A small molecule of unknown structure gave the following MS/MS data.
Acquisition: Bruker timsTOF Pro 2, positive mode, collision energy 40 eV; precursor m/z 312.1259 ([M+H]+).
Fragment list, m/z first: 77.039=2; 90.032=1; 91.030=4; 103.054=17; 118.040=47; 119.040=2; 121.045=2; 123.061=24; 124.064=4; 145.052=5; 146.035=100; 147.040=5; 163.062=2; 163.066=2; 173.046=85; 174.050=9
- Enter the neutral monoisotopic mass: 311.1182
- Loss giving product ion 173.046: C8H10FN
- Best-fit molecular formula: C16H14FN5O
- RDB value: 12
- Compound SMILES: O=C(NCCc1ccc(F)cc1)c1cccnc1-n1cncn1
